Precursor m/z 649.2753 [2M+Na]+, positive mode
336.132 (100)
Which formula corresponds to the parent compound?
C17H19N3O3
Deduce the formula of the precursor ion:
C34H38N6NaO6+
Major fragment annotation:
336.132 C17H19N3NaO3+
MS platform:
Bruker timsTOF Pro 2
CE:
20 eV
CCS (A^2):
234.2
